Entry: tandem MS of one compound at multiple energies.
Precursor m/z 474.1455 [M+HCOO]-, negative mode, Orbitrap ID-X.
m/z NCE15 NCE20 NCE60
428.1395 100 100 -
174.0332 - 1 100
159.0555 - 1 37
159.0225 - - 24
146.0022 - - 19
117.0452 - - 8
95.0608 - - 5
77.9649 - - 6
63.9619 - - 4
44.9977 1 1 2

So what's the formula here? C20H23N5O4S. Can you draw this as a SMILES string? CCn1cnc(S(=O)(=O)N2CCC(C(=O)Nc3cccc(-c4ccno4)c3)CC2)c1. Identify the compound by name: 1-[(1-ETHYL-1H-IMIDAZOL-4-YL)SULFONYL]-N-[3-(1,2-OXAZOL-5-YL)PHENYL]PIPERIDINE-4-CARBOXAMIDE.
